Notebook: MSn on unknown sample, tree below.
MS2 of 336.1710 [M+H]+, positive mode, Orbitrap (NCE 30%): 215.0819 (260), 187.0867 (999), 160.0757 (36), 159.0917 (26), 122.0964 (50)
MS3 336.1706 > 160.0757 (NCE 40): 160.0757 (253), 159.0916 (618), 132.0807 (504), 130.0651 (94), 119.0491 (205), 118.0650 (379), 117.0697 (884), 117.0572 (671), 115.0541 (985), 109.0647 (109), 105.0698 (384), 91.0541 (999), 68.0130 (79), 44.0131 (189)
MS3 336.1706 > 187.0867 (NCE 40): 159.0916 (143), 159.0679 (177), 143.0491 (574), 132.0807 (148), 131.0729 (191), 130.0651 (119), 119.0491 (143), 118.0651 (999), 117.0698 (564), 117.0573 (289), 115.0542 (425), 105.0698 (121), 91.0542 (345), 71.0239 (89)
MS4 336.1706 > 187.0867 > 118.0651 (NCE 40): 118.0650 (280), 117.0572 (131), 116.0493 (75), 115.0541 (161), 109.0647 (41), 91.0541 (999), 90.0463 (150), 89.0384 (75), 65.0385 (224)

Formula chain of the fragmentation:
C20H22N3O2+ -(C10H12N2O)-> C10H10NO+
C20H22N3O2+ -(C9H11NO)-> C11H11N2O+ -(C3H3NO)-> C8H8N+
Q: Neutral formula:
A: C20H21N3O2
Q: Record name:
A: N-(3,4-DIMETHYLPHENYL)-2-[3-(4-METHYLPHENYL)-5-OXO-2,5-DIHYDRO-1H-PYRAZOL-1-YL]ACETAMIDE
Q: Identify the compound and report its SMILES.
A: c1cc(NC(=O)Cn2[nH]c(-c3ccc(C)cc3)cc2=O)cc(C)c1C
